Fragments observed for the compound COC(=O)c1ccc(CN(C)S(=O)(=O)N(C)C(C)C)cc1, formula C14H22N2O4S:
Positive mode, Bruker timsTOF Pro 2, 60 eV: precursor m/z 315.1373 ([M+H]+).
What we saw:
Strong (over 30%): [121.0654 [C8H9O+]]
Medium (5 to 30%): [91.0553 [C7H7+]	149.0605 [C9H9O2+]	77.0399 [C6H5+]	90.0473 [C7H6+]	118.0422 [C8H6O+]]
Weak (up to 5%): [93.9966 [CH4NO2S+]	117.0582 [C8H7N+]	89.0394 [C7H5+]	106.0419 [C7H6O+]	118.0649 [C8H8N+]]
CCS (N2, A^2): 165.4
